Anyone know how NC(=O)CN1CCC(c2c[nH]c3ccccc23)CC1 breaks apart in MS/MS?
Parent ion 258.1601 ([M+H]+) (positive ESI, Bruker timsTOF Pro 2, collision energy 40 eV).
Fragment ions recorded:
84.082(15%) [C5H10N+]
96.082(47%) [C6H10N+]
115.055(21%) [C9H7+]
130.066(19%) [C9H8N+]
142.066(100%) [C10H8N+]
155.074(20%) [C11H9N+]
170.097(81%) [C12H12N+]
184.113(26%) [C13H14N+]
Ion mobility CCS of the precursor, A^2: 166.4
